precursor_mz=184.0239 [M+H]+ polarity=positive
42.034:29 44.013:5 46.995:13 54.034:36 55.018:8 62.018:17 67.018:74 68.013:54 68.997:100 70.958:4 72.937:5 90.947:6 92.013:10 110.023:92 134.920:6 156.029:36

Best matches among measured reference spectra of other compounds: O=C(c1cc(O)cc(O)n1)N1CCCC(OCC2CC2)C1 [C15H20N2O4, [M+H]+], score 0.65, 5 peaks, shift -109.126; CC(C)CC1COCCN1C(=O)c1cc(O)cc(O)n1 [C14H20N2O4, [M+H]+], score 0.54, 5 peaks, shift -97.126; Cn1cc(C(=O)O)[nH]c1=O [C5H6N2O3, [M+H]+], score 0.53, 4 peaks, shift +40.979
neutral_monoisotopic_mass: 183.0168
Formula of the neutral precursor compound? C7H5NO5
What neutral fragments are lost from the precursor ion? CO (carbon monoxide) to 156.029
Sum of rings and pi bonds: 6
Classification: Pyridines and derivatives / Pyridinecarboxylic acids and derivatives
Proposed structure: O=C(O)c1cc(=O)cc(C(=O)O)[nH]1
Name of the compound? Chelidamic acid
Instrument: Orbitrap ID-X
Collision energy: 60% (normalized)
